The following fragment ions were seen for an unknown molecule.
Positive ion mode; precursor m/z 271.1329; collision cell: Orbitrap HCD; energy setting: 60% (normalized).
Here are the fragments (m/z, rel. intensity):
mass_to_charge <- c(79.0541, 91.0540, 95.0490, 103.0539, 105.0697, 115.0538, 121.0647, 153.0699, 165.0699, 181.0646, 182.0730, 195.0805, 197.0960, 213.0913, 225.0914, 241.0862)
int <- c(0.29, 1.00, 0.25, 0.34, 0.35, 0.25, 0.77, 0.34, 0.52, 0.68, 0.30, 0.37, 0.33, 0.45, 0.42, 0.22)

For [M+H]+ the neutral molecule weighs 271.1329 - 1.0073 = 270.1256.
Exam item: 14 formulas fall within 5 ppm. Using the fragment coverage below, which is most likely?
C17H18O3 +0.1 ppm, 100%
C12H19ClN4O +3.3 ppm, 84%
C11H19N4O2P +3.9 ppm, 97%
Formula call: C17H18O3 | +0.1 ppm | RDBE 9
With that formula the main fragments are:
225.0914 C15H13O2+, loss of C2H6O
213.0913 C14H13O2+, loss of C3H6O
195.0805 C14H11O+, loss of C3H8O2
121.0647 C8H9O+, loss of C9H10O2
105.0697 C8H9+, loss of C9H10O3
103.0539 C8H7+, loss of C9H12O3
91.0540 C7H7+, loss of C10H12O3; benzyl/tropylium
Proposed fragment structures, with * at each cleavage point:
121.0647 *C=Cc1ccc(O*)cc1
105.0697 *C=Cc1ccc(*)cc1
103.0539 *C=Cc1ccc(*)cc1
Everything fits COc1ccc(C=Cc2cc(OC)cc(OC)c2)cc1, a C17H18O3 molecule.
Isomers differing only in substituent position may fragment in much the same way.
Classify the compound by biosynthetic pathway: Shikimates and Phenylpropanoids / Stilbenoids / Monomeric stilbenes
